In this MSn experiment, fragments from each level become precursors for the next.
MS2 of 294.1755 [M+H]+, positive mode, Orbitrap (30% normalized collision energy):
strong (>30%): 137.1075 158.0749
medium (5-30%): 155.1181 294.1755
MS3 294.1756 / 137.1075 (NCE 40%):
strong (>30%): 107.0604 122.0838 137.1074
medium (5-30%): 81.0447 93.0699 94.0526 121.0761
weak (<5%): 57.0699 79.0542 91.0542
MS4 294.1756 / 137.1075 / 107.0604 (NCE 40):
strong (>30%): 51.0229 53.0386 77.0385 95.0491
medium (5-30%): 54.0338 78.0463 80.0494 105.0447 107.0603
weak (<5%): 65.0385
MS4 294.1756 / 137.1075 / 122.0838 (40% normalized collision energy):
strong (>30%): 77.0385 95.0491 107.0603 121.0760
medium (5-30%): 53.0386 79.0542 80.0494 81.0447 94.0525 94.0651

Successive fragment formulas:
C14H24N5S+, minus C6H11N3S gives C8H13N2+, minus C2H6 gives C6H7N2+
C14H24N5S+, minus C6H11N3S gives C8H13N2+, minus CH3 gives C7H10N2+
Q: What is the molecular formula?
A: C14H23N5S
Q: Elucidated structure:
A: CCCc1nsc(N(C)Cc2cc(C(C)(C)C)n[nH]2)n1
